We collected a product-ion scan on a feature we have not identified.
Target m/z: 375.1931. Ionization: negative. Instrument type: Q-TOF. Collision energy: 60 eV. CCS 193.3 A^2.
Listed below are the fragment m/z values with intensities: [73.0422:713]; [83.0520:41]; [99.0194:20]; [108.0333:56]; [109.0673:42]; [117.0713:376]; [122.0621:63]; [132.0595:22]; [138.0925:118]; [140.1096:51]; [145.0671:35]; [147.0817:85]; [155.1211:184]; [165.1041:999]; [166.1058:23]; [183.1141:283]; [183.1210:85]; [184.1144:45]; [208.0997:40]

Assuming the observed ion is [M-H]-, M is 375.1931 + 1.0073 = 376.2004 Da.
Accurate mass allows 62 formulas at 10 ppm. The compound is C20H28N2O5 (+1.5 ppm, 8 rings plus double bonds).
Observed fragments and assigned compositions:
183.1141 C9H15N2O2-, loss of C11H12O3
165.1041 C9H13N2O-, loss of C11H14O4
155.1211 C8H15N2O-, loss of C12H12O4
147.0817 C10H11O-, loss of C10H16N2O4
138.0925 C8H12NO-, loss of C12H15NO4
122.0621 C7H8NO-, loss of C13H19NO4
117.0713 C9H9-, loss of C11H18N2O5
108.0333 C5H4N2O-, loss of C15H23O4
73.0422 C2H5N2O-, loss of C18H22O4
Structural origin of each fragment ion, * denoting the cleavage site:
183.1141 *NC(=O)CN1CCCCCCC1=O
147.0817 *CC(*)(C)c1cccc(OC)c1
138.0925 *CN1CCCCCCC1=O
Thus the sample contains 3-(3-methoxyphenyl)-3-[2-(2-oxoazocan-1-yl)acetamido]butanoic acid (C20H28N2O5), drawn as COc1cccc(C(C)(CC(=O)O)NC(=O)CN2CCCCCCC2=O)c1.
A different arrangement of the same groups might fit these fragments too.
